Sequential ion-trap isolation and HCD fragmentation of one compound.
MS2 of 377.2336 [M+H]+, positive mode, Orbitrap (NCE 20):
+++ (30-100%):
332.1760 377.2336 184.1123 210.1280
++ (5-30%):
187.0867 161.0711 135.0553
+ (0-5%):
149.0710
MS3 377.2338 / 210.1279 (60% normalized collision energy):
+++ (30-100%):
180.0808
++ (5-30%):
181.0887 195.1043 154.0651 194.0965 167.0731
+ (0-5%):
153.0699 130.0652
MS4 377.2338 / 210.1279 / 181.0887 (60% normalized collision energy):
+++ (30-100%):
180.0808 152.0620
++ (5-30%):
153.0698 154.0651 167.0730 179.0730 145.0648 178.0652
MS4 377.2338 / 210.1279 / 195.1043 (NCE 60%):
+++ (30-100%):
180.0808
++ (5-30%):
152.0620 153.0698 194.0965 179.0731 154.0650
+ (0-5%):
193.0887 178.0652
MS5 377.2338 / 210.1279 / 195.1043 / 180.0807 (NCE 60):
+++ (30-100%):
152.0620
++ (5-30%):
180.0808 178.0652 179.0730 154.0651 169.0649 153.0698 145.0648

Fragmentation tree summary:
C23H29N4O+, minus C8H13N3O gives C15H16N+, minus C2H5 gives C13H11N+
C23H29N4O+, minus C8H13N3O gives C15H16N+, minus CH3 gives C14H13N+, minus CH3 gives C13H10N+
1. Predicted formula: C23H28N4O
2. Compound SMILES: CCc1cccc2c(C3CCN(c4ncccc4C(=O)N(C)C)CC3)c[nH]c12
